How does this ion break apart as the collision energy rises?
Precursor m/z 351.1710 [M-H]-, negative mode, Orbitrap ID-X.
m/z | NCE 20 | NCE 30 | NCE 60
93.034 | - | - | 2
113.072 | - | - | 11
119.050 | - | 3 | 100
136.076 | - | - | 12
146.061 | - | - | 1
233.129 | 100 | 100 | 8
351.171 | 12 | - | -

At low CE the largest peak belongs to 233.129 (C13H17N2O2-); by high CE, 119.050 (C8H7O-) is largest.
FORMULA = C21H24N2O3
SMILES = CC(NC(=O)C1CCCN1C(=O)Cc1ccccc1)c1cccc(O)c1
